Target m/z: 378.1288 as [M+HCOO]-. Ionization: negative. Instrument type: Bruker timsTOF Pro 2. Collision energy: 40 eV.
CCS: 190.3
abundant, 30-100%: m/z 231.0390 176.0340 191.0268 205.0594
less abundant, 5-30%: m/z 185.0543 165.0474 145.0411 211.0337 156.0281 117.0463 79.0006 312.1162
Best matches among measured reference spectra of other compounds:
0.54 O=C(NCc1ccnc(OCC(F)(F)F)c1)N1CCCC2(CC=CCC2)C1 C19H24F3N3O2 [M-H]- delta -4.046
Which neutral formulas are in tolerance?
C14H18F3N3O3 (+1.7 ppm), C14H21ClF5N (+7.0 ppm), C14H24ClN3O2S (+8.5 ppm); 53 CHNOPSFCl formulas within 10 ppm
Chemical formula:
C14H18F3N3O3
Ion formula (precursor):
C15H19F3N3O5-
Can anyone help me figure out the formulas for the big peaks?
231.0390 C9H6F3N2O2-, 205.0594 C8H8F3N2O-, 176.0340 C7H5F3NO-
Double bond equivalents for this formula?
6
Which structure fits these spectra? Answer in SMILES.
C1C(CO)CC1NC(=O)NCc1ccnc(OCC(F)(F)F)c1
